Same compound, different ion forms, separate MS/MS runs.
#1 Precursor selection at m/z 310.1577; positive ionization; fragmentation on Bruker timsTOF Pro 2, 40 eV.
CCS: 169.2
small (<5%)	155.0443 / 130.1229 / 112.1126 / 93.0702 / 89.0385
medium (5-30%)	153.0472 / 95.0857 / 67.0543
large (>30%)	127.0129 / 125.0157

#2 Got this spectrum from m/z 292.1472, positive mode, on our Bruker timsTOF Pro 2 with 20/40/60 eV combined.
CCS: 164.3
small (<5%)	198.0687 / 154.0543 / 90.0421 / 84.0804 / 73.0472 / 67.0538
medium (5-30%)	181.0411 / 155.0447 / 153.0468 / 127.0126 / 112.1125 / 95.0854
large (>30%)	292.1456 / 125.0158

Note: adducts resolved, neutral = 309.1504 from 310.1577 as [M+H]+; 309.1505 from 292.1472 as [M+H-H2O]+.
Top-ranked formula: C17H24ClNO2. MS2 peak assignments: from the [M+H]+ precursor, 153.0472 C9H10Cl+, 125.0157 C7H6Cl+, 95.0857 C7H11+, 67.0543 C5H7+. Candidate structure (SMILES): CC(Cc1cccc(Cl)c1)C(=O)NCC1(CCO)CCC1.
